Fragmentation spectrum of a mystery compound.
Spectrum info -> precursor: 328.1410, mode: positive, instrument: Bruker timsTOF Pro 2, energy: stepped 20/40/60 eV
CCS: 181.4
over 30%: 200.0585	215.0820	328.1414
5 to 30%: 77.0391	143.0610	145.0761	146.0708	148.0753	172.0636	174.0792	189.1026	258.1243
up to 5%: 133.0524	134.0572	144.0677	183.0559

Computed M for [M+H]+: 328.1410 - 1.0073 = 327.1337
Elemental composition C16H17N5O3 (+1.8 ppm, RDBE 11), picked from 40 formulas within 10 ppm.
Main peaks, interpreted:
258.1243 C14H16N3O2+, loss of C2H2N2O
215.0820 C12H11N2O2+, loss of C4H7N3O
200.0585 C9H6N5O+, loss of C7H12O2
189.1026 C11H13N2O+, loss of C5H5N3O2
174.0792 C8H8N5+, loss of C8H10O3
172.0636 C8H6N5+, loss of C8H12O3
145.0761 C9H9N2+, loss of C7H9N3O3
143.0610 C9H7N2+, loss of C7H11N3O3
77.0391 C6H5+, loss of C10H13N5O3; phenyl
Candidate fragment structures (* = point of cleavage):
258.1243 *C(C)NC(=O)c1cnn(-c2ccccc2OC)c1C
215.0820 *C(=O)c1cnn(-c2ccccc2OC)c1C
189.1026 *c1cnn(-c2ccccc2OC)c1C
77.0391 *c1ccccc1*
Match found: C16H17N5O3 / COc1ccccc1-n1ncc(C(=O)NC(C)c2ncon2)c1C
